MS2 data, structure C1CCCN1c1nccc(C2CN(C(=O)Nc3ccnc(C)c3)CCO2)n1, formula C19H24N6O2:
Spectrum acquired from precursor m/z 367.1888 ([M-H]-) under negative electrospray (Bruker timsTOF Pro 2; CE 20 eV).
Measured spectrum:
107.0610 <100>
176.0842 <15>
233.1451 <12>
367.1928 <23>
CCS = 206.8
